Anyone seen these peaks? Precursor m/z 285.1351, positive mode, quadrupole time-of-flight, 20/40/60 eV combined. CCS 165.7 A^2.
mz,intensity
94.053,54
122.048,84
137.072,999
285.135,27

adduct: [M+H]+
neutral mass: 284.1273
formula: C15H16N4O2
precursor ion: C15H17N4O2+
smiles: CC(C)c1cc(C(=O)N2CC(=O)Nc3ccccc32)n[nH]1
name: 4-[5-(propan-2-yl)-1H-pyrazole-3-carbonyl]-1,2,3,4-tetrahydroquinoxalin-2-one
